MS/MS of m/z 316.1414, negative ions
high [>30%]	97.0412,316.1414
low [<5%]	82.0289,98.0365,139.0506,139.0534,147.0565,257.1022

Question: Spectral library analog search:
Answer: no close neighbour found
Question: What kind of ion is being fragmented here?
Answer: [M-H]-
Question: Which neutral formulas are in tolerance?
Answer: C15H19N5O3 (-0.4 ppm), C8H25ClN7O2P (-2.9 ppm), C12H26ClF2N3S (-5.4 ppm), C13H26F3NS2 (+8.8 ppm), C11H23N7S2 (+9.6 ppm); 31 CHNOPSFCl formulas within 10 ppm
Question: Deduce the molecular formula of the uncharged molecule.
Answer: C15H19N5O3
Question: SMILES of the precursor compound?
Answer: CCn1nc2c(cc1=O)CN(CC(=O)Nc1cc(C)on1)CC2
Question: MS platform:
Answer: Bruker timsTOF Pro 2
Question: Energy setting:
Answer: 20/40 eV combined
Question: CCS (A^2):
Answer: 184.6
